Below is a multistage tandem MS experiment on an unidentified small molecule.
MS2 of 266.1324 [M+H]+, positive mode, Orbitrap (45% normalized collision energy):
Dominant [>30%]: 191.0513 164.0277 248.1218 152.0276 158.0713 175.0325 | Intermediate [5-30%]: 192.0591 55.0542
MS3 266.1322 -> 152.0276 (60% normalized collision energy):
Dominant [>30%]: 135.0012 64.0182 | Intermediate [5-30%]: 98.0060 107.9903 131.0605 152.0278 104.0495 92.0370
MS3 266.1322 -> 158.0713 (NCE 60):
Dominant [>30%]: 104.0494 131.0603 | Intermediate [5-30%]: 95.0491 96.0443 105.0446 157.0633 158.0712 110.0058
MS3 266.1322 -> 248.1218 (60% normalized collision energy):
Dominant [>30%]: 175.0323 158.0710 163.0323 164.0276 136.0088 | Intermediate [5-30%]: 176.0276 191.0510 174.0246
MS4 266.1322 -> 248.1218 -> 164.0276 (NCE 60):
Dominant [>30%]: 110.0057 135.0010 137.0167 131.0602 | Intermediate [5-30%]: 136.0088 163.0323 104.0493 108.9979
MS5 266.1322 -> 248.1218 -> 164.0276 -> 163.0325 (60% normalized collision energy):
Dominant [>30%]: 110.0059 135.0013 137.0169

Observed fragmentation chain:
C13H20N3OS+ -(C7H14O)-> C6H6N3S+
C13H20N3OS+ -(H2O)-> C13H18N3S+ -(C6H12)-> C7H6N3S+
Identify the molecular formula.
C13H19N3OS
Name:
4,4-dimethyl-1-({thieno[3,2-d]pyrimidin-4-yl}amino)pentan-2-ol
What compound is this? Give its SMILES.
C(O)(CNc1ncnc2ccsc12)CC(C)(C)C
